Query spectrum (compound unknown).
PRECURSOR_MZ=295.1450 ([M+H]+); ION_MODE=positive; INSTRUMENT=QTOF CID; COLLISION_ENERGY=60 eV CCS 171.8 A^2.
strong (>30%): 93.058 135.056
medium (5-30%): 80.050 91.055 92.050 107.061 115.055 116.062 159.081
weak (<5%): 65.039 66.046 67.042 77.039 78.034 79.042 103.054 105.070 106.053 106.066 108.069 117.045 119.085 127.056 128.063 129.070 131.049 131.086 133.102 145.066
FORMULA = C18H18N2O2
GROUPS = amide; benzene ring; pyridine; furan
NAME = 2-(4,6-dimethyl-1-benzofuran-3-yl)-N-[(pyridin-4-yl)methyl]acetamide
SMILES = Cc1cc(C)c2c(CC(=O)NCc3ccncc3)coc2c1
